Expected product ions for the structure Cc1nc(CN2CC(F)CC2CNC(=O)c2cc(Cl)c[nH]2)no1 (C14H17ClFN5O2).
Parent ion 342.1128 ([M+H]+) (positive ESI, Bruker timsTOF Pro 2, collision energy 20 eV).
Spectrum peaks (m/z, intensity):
**0-5%** 157.078 / 241.110 [C10H14FN4O2+]
**5-30%** 94.066 / 198.104 / 215.131 [C9H16FN4O+]
**30-100%** 131.098 [C6H12FN2+] / 258.081 [C11H14ClFN3O+] / 342.113 [C14H18ClFN5O2+]
